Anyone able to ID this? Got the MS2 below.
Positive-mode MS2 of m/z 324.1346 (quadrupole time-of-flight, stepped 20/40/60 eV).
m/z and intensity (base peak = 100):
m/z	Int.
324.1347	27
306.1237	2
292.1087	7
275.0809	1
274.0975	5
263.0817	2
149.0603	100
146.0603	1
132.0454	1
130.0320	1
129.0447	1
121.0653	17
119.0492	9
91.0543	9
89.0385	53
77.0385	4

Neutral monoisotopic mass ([M+H]+): 324.1346 - 1.0073 = 323.1273 Da
Formula: C18H17N3O3, +1.0 ppm, RDBE 12 (one of 44 candidates at 10 ppm).
The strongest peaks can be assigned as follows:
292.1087 C17H14N3O2+, loss of methanol (CH4O)
274.0975 C17H12N3O+, loss of CH6O2
149.0603 C9H9O2+, loss of C9H9N3O
121.0653 C8H9O+, loss of C10H9N3O2
119.0492 C8H7O+, loss of C10H11N3O2
91.0543 C7H7+, loss of C11H11N3O3; benzyl/tropylium
89.0385 C7H5+, loss of C11H13N3O3
77.0385 C6H5+, loss of C12H13N3O3; phenyl
Hence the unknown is COCc1cccc(C(=O)NCc2nc3ccccc3c(=O)[nH]2)c1, corresponding to C18H17N3O3.
